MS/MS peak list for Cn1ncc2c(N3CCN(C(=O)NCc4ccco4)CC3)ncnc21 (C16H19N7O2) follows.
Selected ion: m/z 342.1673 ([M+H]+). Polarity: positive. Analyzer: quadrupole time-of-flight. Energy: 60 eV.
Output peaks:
strong (>30%): 81.034 [C5H5O+] 133.052 [C6H5N4+] 176.094 [C8H10N5+]
medium (5-30%): 106.041 [C5H4N3+] 132.057 [C7H6N3+] 135.068 [C6H7N4+] 149.083 150.079 [C6H8N5+] 162.079 [C7H8N5+] 174.078 [C8H8N5+] 175.072 202.109 [C10H12N5+]
weak (<5%): 108.057 [C5H6N3+] 120.056 [C6H6N3+] 147.067 [C7H7N4+] 186.081
